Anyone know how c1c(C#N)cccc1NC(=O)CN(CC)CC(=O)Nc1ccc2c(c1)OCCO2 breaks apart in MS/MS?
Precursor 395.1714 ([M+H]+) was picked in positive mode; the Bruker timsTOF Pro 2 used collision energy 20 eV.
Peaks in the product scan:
395.1717 [26] "C21H23N4O4+"
249.1239 [87] "C13H17N2O3+"
216.1138 [100] "C12H14N3O+"
164.0711 [7] "C9H10NO2+"
152.0710 [3] "C8H10NO2+"
